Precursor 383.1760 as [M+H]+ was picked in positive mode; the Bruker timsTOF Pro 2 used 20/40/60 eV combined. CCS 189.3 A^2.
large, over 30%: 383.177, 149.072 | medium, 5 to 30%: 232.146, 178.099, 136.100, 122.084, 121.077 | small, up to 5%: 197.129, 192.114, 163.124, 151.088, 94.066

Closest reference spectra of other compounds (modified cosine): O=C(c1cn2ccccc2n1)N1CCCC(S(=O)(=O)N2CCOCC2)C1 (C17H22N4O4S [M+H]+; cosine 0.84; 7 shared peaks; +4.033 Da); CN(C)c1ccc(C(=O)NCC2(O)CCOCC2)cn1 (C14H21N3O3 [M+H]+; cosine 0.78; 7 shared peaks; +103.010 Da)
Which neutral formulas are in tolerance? C10H23F5N8S (+0.2 ppm), C18H22N8S (-0.2 ppm), C14H27FN4O5S (+0.3 ppm), C17H26N4O4S (+3.3 ppm), C19H27ClN2O4 (+7.3 ppm); 90 CHNOPSFCl formulas within 10 ppm
Elemental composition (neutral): C17H26N4O4S
Formula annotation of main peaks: 232.146 C13H18N3O+; 178.099 C9H12N3O+; 151.088 C8H11N2O+; 149.072 C8H9N2O+; 136.100 C8H12N2+; 122.084 C7H10N2+; 121.077 C7H9N2+
Molecular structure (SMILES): CN(C)c1ccc(C(=O)N2CCCC(S(=O)(=O)N3CCOCC3)C2)cn1
